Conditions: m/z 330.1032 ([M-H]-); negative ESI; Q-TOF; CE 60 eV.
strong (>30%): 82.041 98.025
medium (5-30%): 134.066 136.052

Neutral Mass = 331.1103
Candidate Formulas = C15H17N5O2S (+0.5 ppm), C11H22FNO7S (+1.1 ppm), C22H18ClN (-6.9 ppm); 57 CHNOPSFCl formulas within 10 ppm
Formula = C15H17N5O2S
Fragments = 136.052 C6H6N3O-, 82.041 C3H4N3-
Groups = amide, thiophene, pyrazole
Smiles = CC(C)n1nccc1NC(=O)CCc1nc(-c2ccsc2)no1
Name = N-[1-(propan-2-yl)-1H-pyrazol-5-yl]-3-[3-(thiophen-3-yl)-1,2,4-oxadiazol-5-yl]propanamide
